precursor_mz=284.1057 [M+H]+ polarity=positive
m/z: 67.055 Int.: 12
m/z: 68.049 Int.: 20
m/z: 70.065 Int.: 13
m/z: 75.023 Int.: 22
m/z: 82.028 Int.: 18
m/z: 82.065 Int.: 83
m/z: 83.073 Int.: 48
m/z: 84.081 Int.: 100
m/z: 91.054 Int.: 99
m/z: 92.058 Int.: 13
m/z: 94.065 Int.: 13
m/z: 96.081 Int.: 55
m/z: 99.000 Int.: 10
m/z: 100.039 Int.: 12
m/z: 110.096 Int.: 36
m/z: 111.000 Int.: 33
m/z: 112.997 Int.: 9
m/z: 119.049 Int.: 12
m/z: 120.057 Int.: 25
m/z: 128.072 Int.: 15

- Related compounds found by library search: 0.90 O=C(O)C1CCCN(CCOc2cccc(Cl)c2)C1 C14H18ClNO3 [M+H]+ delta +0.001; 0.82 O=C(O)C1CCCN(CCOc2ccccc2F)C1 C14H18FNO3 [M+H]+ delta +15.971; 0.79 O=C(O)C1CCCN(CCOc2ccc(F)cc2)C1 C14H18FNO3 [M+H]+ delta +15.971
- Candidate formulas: C11H19ClFNO4 (-0.8 ppm), C10H19F2N3S2 (-1.5 ppm), C14H18ClNO3 (+3.2 ppm), C8H13N9OS (+7.2 ppm); 30 CHNOPSFCl formulas within 10 ppm
- Which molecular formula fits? C14H18ClNO3
- Can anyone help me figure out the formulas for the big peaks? 111.000 C6H4Cl+; 110.096 C7H12N+; 96.081 C6H10N+; 91.054 C7H7+; 84.081 C5H10N+; 83.073 C5H9N+; 82.065 C5H8N+; 75.023 C6H3+
- Characteristic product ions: 84.081 = tetrahydropyridinium (piperidine type)
- Enter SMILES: O=C(O)C1CCCN(CCOc2ccccc2Cl)C1
- MS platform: Bruker timsTOF Pro 2
- Energy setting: 60 eV
- Collision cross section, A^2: 161.4
